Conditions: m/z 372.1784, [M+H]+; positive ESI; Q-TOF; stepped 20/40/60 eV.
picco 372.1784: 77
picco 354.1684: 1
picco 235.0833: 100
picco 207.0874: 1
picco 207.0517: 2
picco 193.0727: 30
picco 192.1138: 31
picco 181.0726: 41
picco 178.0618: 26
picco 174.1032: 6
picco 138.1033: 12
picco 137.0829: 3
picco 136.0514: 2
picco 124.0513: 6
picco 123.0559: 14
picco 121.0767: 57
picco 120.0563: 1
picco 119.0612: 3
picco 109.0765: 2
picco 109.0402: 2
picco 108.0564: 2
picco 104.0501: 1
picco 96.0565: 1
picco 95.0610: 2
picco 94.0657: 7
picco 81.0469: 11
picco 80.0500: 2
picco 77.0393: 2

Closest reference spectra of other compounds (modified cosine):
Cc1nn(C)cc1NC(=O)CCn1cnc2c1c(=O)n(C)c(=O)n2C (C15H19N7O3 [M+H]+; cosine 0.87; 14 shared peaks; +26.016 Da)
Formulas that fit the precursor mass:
C10H27ClN9O2P (-0.7 ppm), C17H21N7O3 (+1.4 ppm), C12H30ClN7S2 (+5.0 ppm), C10H26FN9OS2 (+6.9 ppm), C22H21N5O (-9.4 ppm); 62 CHNOPSFCl formulas within 10 ppm
Which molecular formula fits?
C17H21N7O3
Which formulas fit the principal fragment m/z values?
235.0833 C10H11N4O3+; 193.0727 C8H9N4O2+; 192.1138 C10H14N3O+; 181.0726 C7H9N4O2+; 178.0618 C8H8N3O2+; 138.1033 C7H12N3+; 121.0767 C7H9N2+; 81.0469 C4H5N2+
Candidate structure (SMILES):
C(CC(=O)N1CCCC1c1ccn[nH]1)n1cnc2c1c(=O)n(C)c(=O)n2C
